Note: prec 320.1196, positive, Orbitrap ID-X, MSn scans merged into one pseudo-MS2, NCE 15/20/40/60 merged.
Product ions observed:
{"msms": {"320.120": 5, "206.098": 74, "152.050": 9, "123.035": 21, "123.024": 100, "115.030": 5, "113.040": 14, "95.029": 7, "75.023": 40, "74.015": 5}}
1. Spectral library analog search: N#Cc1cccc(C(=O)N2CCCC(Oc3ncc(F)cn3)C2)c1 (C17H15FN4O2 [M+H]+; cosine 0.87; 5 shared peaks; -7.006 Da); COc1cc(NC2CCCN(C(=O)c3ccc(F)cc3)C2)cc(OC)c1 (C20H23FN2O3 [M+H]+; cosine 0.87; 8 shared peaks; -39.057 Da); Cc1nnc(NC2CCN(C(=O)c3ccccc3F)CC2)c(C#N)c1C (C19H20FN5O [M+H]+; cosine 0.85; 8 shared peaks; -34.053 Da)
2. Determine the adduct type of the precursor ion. [M+H]+
3. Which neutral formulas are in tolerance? C12H22N3O3PS (+1.2 ppm), C12H24Cl2FNO3 (+1.9 ppm), C16H15F2N3O2 (-2.9 ppm), C10H20ClF2N3O4 (+4.0 ppm); 28 CHNOPSFCl formulas within 5 ppm
4. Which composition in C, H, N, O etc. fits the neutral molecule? C16H15F2N3O2
5. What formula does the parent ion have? C16H16F2N3O2+
6. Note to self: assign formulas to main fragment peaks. 206.098 C12H13FNO+; 123.024 C7H4FO+; 75.023 C6H3+
7. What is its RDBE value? 10
8. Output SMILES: c1(OC2CCN(C(=O)c3ccccc3F)CC2)ncc(F)cn1
